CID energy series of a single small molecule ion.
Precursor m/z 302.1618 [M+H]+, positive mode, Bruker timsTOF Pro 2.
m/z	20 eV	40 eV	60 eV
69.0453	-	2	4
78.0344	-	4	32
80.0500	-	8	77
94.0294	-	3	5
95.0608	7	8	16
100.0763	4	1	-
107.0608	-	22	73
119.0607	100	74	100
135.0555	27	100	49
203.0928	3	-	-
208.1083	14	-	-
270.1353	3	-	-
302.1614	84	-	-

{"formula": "C15H19N5O2", "smiles": "COC1CC(c2ncc[nH]2)N(C(=O)c2cnc(C)nc2C)C1"}
